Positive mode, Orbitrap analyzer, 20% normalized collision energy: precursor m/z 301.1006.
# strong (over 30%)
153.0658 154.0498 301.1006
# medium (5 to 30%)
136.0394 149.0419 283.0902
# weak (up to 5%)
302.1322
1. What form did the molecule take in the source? [M+H-H2O]+
2. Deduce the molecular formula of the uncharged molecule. C16H18N2O3S
3. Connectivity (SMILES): s1ccc2c1CCCC2(O)CNC(=O)c1cccn(C)c1=O
